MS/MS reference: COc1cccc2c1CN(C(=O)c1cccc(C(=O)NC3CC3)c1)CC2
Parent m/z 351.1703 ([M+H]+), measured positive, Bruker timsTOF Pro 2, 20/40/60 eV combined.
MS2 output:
77.0390 14 C6H5+
104.0261 9 C7H4O+
105.0338 24 C7H5O+
115.0545 20 C9H7+
117.0636 13
132.0448 18 C8H6NO+
133.0290 100 C8H5O2+
142.0654 5 C10H8N+
160.0759 4 C10H10NO+
188.0711 84 C11H10NO2+
294.1131 74 C18H16NO3+
351.1706 73 C21H23N2O3+
CCS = 188.1
